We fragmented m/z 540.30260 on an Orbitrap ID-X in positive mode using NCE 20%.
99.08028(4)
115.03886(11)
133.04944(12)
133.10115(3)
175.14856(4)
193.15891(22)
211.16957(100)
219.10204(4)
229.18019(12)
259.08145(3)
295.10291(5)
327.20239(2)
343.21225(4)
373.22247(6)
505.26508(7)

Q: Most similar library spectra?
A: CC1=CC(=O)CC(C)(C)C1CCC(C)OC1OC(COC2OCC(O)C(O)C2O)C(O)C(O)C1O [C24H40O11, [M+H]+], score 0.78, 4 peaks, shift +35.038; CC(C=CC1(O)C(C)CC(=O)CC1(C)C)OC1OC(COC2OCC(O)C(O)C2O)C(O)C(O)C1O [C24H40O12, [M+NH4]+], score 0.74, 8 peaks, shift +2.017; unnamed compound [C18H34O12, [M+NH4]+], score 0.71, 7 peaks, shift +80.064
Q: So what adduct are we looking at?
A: [M+NH4]+
Q: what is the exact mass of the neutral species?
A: 522.2676
Q: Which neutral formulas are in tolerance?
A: C27H35FN8S (-0.3 ppm), C26H36F6N2O2 (+1.3 ppm), C24H42O12 (+2.2 ppm), C19H39F4N6O4P (-3.6 ppm), C27H40F2N4S2 (+4.8 ppm); 129 CHNOPSFCl formulas within 5 ppm
Q: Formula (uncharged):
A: C24H42O12
Q: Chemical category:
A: Carbohydrates and carbohydrate conjugates
Q: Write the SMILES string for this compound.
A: C1(OCC2OC(OC3CC(C)(C)C4(CCC(C)O4)C(C)(O)C3)C(O)C(O)C2O)OCC(O)(CO)C1O
